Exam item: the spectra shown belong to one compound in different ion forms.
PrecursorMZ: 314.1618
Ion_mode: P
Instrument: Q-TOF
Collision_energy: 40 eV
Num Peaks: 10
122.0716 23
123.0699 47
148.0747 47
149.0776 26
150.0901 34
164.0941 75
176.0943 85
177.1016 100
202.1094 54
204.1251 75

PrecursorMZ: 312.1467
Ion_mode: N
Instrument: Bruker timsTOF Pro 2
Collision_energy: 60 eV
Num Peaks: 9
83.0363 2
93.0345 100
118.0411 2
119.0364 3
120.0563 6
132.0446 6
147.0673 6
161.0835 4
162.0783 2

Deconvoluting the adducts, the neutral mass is 313.1545 from 314.1618 as [M+H]+, 313.1540 from 312.1467 as [M-H]-.
FORMULA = C16H19N5O2
FRAGMENTS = from the [M-H]- precursor, 161.0835 C8H9N4-, 147.0673 C7H7N4-, 119.0364 C5H3N4-, 93.0345 C6H5O-
SMILES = CCc1cc(NCC(O)COc2ccccc2)n2ncnc2n1
